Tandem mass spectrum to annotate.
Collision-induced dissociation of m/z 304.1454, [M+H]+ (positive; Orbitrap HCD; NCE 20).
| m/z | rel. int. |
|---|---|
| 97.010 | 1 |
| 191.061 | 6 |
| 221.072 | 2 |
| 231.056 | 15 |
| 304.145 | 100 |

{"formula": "C16H18FN3O2", "smiles": "CC(C)CNC(=O)Cn1cnc(-c2ccc(F)cc2)cc1=O"}
